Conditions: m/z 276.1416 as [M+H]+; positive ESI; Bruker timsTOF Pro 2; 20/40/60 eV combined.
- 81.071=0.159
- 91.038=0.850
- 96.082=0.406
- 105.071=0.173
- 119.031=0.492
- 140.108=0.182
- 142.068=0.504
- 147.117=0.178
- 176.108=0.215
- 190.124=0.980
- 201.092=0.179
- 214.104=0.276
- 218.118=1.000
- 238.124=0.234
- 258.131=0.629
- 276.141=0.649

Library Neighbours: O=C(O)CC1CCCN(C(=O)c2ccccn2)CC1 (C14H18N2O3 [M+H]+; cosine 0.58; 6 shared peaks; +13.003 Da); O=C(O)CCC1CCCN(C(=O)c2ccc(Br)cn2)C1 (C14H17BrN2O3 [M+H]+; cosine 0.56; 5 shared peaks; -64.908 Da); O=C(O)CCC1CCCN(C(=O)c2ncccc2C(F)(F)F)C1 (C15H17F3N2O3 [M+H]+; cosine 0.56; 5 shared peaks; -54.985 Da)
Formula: C13H19F2NO3
Fragments: 258.131 C13H18F2NO2+, 214.104 C11H14F2NO+, 140.108 C8H14NO+, 119.031 C5H5F2O+, 96.082 C6H10N+, 81.071 C6H9+
Smiles: C(CC(=O)O)C1CCCN(C(=O)C2(C)CC2(F)F)C1
